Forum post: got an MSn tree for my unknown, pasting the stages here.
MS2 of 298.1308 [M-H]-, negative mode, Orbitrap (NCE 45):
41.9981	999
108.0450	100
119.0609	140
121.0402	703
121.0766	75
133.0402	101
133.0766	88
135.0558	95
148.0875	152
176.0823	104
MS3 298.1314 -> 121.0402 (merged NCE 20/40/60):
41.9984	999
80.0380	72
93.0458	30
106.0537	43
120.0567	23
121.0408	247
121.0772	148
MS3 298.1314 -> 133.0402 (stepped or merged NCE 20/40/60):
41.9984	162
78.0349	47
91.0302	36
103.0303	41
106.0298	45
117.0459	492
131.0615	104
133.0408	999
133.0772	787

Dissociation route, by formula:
C15H16N5O2- -(C9H11N3O)-> C6H5N2O-
C15H16N5O2- -(C8H11N3O)-> C7H5N2O-
FORMULA	C15H17N5O2
SMILES	NC(=O)c1ccc(C(=O)N2CCCC(c3ncc[nH]3)C2)cn1
